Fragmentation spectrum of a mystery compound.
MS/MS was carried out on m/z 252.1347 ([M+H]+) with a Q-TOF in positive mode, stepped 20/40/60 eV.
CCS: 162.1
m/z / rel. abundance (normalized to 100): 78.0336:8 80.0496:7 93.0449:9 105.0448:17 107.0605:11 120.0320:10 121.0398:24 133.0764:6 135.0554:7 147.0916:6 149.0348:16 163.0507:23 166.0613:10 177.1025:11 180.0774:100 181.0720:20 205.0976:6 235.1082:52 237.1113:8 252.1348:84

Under [M+H]+, neutral M equals 252.1347 - 1.0073 = 251.1274 Da.
Even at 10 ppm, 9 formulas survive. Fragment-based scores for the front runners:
C12H17N3O3 +1.7 ppm, 94%
C10H19F2N3S +2.6 ppm, 48%
C9H18FN3O4 -2.8 ppm, 19%
C7H18ClN7O +5.1 ppm, 70%
C7H18ClN7O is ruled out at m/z 147.0916, a fragment that C12H17N3O3 explains as C9H11N2+.
Fragment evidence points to C12H17N3O3; deviation +1.7 ppm, 6 rings plus double bonds.
Product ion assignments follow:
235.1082 C12H15N2O3+, loss of ammonia (H3N)
180.0774 C8H10N3O2+, loss of C4H8O
163.0507 C8H7N2O2+, loss of C4H11NO
149.0348 C7H5N2O2+, loss of C5H13NO
121.0398 C6H5N2O+, loss of C6H13NO2
107.0605 C6H7N2+, loss of C6H11NO3
105.0448 C6H5N2+, loss of C6H13NO3
Annotation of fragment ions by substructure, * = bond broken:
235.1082 *C(=O)c1cc(NCC2(C)COC2)cnc1OC
180.0774 *CNc1cnc(OC)c(C(N)=O)c1
163.0507 *CNc1cnc(OC)c(C(*)=O)c1
149.0348 *c1cnc(OC)c(C(N)=O)c1
Verdict: 2-methoxy-5-{[(3-methyloxetan-3-yl)methyl]amino}pyridine-3-carboxamide, formula C12H17N3O3, SMILES COc1ncc(NCC2(C)COC2)cc1C(N)=O.
